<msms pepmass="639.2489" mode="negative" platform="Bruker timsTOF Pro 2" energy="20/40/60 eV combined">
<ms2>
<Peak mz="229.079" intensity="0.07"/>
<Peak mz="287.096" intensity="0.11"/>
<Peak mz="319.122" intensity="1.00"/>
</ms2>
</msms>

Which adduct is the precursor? [2M-H]-. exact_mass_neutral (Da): 320.1285. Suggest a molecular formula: C15H17FN4O3. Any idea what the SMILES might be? COC1CN(C(=O)c2ccc(CO)c(F)c2)CC1c1c[nH]nn1.
